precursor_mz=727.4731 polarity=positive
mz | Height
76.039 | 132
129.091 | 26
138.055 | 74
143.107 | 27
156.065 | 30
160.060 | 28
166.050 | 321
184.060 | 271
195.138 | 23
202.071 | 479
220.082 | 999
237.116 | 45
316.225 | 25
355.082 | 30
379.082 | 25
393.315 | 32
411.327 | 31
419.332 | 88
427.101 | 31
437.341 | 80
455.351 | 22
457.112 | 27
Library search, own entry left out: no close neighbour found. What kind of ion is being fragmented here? [M+NH4]+. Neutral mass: 709.4401. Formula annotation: C38H63NO11. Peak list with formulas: 220.082 C8H14NO6+, 202.071 C8H12NO5+, 166.050 C8H8NO3+. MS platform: Orbitrap ID-X. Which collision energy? 30% (normalized).
